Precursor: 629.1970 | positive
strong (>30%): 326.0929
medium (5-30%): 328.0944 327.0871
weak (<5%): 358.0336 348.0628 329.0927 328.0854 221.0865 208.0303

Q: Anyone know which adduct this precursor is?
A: [2M+Na]+
Q: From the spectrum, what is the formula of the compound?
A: C15H17N3O2S
Q: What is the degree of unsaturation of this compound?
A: 9
Q: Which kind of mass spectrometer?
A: Bruker timsTOF Pro 2
Q: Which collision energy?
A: 40 eV
Q: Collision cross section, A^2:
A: 236.7
